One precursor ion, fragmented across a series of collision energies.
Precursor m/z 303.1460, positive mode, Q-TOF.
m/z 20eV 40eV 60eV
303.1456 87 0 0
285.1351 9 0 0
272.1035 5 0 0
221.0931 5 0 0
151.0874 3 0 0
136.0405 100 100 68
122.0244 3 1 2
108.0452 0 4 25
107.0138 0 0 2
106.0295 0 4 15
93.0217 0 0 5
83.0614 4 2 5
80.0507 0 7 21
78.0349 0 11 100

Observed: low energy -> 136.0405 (C7H6NO2+) base peak; high energy -> 78.0349 (C5H4N+) base peak.
- Precursor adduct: [M+H]+
- List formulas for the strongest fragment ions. 136.0405 C7H6NO2+, 108.0452 C6H6NO+, 106.0295 C6H4NO+, 80.0507 C5H6N+, 78.0349 C5H4N+
- Proposed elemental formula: C15H18N4O3
- Molecular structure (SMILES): COc1ncccc1C(=O)NC1CC(O)C1n1cc(C)cn1
